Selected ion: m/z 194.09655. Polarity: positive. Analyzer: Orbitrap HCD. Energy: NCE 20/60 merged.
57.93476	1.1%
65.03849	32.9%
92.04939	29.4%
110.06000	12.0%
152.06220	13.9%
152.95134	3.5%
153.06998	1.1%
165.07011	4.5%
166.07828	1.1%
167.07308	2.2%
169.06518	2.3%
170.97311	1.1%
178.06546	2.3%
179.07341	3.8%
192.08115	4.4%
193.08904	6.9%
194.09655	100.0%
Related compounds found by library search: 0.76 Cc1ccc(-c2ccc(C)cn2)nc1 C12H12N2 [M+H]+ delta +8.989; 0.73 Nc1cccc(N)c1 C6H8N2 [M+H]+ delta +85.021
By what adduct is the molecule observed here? [M+H]+
MONOISOTOPIC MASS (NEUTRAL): 193.0891
Best-fit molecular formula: C14H11N
Calculated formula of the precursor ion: C14H12N+
Annotated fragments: 193.08904 C14H11N+; 179.07341 C13H9N+; 92.04939 C6H6N+
Parent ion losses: CH3 (a methyl radical) to 179.07341
Class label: Methylpyridines
Substructure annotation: benzene ring; pyridine; alkyne
Candidate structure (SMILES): n1c(C)cccc1C#Cc1ccccc1
Assigned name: MPEP
